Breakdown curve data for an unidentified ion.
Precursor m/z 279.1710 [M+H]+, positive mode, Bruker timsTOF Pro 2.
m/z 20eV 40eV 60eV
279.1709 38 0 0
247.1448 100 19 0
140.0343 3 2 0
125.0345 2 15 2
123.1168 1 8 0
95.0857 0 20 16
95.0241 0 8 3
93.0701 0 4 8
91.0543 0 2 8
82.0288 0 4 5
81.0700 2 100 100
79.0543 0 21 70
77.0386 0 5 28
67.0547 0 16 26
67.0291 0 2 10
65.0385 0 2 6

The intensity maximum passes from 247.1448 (C14H19N2O2+) at low energy to 81.0700 (C6H9+) at high energy.
{"fragments": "247.1448 C14H19N2O2+; 125.0345 C5H5N2O2+; 95.0857 C7H11+; 81.0700 C6H9+; 79.0543 C6H7+; 77.0386 C6H5+; 67.0547 C5H7+; 67.0291 C3H3N2+", "formula": "C15H22N2O3", "smiles": "o1cc(C(=O)N2CCCC2C2CCCC2)c(COC)n1"}
